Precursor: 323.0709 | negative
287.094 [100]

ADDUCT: [M+Cl]-
NEUTRAL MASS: 288.1011
FORMULA: C17H12N4O
NEUTRAL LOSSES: ClH (hydrogen chloride) to 287.094
SMILES: O=C(Nc1cnc2ccccc2c1)c1ccc2nccn2c1
INSTRUMENT: Orbitrap ID-X
COLLISION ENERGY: 15% (normalized)
